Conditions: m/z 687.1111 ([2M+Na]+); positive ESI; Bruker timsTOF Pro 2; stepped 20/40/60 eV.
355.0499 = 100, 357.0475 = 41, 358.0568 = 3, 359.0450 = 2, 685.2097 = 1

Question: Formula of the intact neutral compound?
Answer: C13H17ClN2O4S
